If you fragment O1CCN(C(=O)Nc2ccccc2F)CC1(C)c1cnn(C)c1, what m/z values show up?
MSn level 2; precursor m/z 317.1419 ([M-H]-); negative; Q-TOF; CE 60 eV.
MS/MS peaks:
+ [below 5%]	163.076, 135.082, 119.061, 92.050, 65.015
++ [5-30%]	132.056, 121.077, 120.056, 107.062, 105.046, 90.035, 81.045, 81.022, 65.998
+++ [above 30% of base peak]	110.041, 96.045
CCS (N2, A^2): 173.3
